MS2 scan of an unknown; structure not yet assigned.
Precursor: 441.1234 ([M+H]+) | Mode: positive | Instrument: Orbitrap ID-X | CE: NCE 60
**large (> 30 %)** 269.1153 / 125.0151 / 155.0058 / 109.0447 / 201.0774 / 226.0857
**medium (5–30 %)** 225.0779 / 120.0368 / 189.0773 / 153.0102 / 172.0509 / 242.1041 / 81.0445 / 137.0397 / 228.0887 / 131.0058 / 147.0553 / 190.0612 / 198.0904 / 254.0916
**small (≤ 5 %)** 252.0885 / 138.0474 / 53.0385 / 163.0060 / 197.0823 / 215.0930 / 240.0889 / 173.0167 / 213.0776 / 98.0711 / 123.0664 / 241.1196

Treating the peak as [M+H]+ leaves a neutral of 441.1234 - 1.0073 = 440.1161 Da.
Formula: C21H18ClFN6O2, -0.6 ppm, RDBE 15 (one of 145 candidates at 5 ppm).
What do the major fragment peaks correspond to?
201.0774 C10H9N4O+, loss of C11H10ClFN2O
189.0773 C9H9N4O+, loss of C12H10ClFN2O
172.0509 C9H6N3O+, loss of C12H13ClFN3O
155.0058 C8H5ClF+, loss of C13H14N6O2
153.0102 C8H6ClO+, loss of C13H13FN6O
125.0151 C7H6Cl+, loss of C14H13FN6O2; chlorobenzyl
120.0368 C8H5F+, loss of C13H14ClN6O2
109.0447 C7H6F+, loss of C14H13ClN6O2; fluorobenzyl
81.0445 C4H5N2+, loss of C17H14ClFN4O2
Fragments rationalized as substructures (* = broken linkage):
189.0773 *Nc1nccc(-c2ccn(*)c(=O)c2)n1
172.0509 *c1nccc(-c2ccn(*)c(=O)c2)n1
155.0058 *CC(*)c1ccc(Cl)c(F)c1
153.0102 *c1cc(C(*)CO)ccc1Cl
Record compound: Ravoxertinib [C21H18ClFN6O2] c1c(-c2ccnc(Nc3ccnn3C)n2)ccn(C(CO)c2ccc(Cl)c(F)c2)c1=O
Class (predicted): Pyrimidines and pyrimidine derivatives
